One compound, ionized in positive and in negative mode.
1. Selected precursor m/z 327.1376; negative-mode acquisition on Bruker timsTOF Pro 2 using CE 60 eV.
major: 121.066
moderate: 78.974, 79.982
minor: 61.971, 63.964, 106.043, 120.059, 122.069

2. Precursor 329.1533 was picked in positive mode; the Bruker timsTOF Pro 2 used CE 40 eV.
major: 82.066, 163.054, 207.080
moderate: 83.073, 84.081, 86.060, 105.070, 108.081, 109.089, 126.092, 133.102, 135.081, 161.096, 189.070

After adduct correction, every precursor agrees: 328.1449 from 327.1376 as [M-H]-; 328.1460 from 329.1533 as [M+H]+.
Question: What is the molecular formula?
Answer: C15H24N2O4S
Question: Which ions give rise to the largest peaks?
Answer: from the [M-H]- precursor, 121.066 C8H9O-; 79.982 H2NO2S-; 78.974 HNO2S-
Question: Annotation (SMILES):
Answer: c1(C)ccc(C)c(OCC(O)CN2CCC(S(N)(=O)=O)C2)c1
Question: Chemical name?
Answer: 1-[3-(2,5-dimethylphenoxy)-2-hydroxypropyl]pyrrolidine-3-sulfonamide
